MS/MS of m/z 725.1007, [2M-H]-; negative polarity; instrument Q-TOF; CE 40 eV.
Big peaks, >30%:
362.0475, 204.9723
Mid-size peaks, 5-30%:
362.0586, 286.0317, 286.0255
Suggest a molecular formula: C14H18ClNO6S
Which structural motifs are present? carboxylic acid; methoxy; sulfonamide; benzene ring; pyrrolidine; aryl chloride
Elucidated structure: COCC1(C(=O)O)CCCN1S(=O)(=O)c1ccc(Cl)cc1OC
